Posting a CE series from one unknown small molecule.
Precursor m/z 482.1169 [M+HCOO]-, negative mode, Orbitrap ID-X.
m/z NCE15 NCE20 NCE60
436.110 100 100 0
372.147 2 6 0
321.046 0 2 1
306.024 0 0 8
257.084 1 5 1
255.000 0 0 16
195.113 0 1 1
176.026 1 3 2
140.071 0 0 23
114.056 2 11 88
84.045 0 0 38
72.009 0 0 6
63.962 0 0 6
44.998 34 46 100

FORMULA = C20H24ClN3O4S
SMILES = c1(Cl)cccc(C2=C(C)C(N3CCC(NC(=O)C4CCCO4)CC3)=NS2(=O)=O)c1
NAME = N-{1-[5-(3-CHLOROPHENYL)-4-METHYL-1,1-DIOXIDO-3-ISOTHIAZOLYL]-4-PIPERIDINYL}TETRAHYDRO-2-FURANCARBOXAMIDE
